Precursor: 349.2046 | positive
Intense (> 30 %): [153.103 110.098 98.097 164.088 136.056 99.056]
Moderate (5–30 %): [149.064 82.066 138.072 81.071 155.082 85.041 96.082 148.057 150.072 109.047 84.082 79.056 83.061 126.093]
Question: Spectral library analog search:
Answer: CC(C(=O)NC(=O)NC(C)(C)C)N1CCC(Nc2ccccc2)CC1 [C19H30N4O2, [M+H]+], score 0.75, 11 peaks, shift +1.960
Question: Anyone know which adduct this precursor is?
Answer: [M+H]+
Question: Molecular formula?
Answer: C18H25FN4O2
Question: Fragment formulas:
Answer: 164.088 C10H11FN+, 149.064 C9H8FN+, 138.072 C8H9FN+, 136.056 C8H7FN+, 110.098 C7H12N+, 99.056 C4H7N2O+, 98.097 C6H12N+, 82.066 C5H8N+
Question: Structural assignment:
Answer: CC(C(=O)NC(=O)NC1CC1)N1CCC(Nc2ccc(F)cc2)CC1
Question: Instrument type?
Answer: Bruker timsTOF Pro 2
Question: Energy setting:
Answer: 60 eV
Question: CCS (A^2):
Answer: 189.4
